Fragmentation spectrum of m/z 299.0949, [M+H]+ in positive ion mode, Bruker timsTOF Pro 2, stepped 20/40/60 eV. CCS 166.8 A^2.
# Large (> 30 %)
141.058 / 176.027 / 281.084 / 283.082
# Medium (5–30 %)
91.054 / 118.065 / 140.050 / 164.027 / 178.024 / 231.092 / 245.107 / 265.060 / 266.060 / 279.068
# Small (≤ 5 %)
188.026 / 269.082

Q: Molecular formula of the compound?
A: C17H15ClN2O
Q: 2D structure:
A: OCc1ccccc1NCc1cc(Cl)cc2cccnc12
